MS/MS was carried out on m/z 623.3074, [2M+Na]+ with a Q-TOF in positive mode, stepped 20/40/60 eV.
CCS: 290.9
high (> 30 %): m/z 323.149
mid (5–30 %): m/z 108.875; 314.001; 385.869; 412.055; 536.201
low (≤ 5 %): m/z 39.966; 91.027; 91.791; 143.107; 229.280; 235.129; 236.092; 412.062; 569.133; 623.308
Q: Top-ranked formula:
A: C16H20N4O2
Q: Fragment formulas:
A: 323.149 C16H20N4NaO2+
Q: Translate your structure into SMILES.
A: O=C(Nc1cc(C)nn1C)N(Cc1cccc(O)c1)C1CC1
